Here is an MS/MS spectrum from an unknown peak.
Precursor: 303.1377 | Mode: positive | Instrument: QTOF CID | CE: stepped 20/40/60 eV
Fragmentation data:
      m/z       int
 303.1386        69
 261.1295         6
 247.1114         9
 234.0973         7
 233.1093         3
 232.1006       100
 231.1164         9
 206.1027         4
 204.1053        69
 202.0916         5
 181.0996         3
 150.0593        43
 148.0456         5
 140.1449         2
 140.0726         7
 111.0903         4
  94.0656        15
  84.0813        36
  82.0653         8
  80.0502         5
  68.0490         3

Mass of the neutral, [M+H-H2O]+ basis: 303.1377 + 17.0033 = 320.1410 Da
formula_candidates=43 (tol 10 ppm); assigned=C13H24N2O5S; error=+1.2 ppm; rdbe=3
Fragment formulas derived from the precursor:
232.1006 C10H18NO3S+, loss of C3H5NO
204.1053 C9H18NO2S+, loss of C4H5NO2
150.0593 C5H12NO2S+, loss of C8H11NO2
94.0656 C6H8N+, loss of C7H15NO4S
84.0813 C5H10N+, loss of C8H13NO4S; tetrahydropyridinium (piperidine type)
The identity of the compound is CCCCS(=O)(=O)N1CCC(C(=O)NCCC(=O)O)CC1, formula C13H24N2O5S.
